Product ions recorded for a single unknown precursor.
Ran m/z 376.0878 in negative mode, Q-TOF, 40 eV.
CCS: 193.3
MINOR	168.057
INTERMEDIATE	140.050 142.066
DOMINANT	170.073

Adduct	[M+HCOO]-
Formula	C15H14FN5OS
Smiles	O=C(NCc1nccs1)Nc1ccnn1Cc1ccccc1F
Name	3-{1-[(2-fluorophenyl)methyl]-1H-pyrazol-5-yl}-1-[(1,3-thiazol-2-yl)methyl]urea
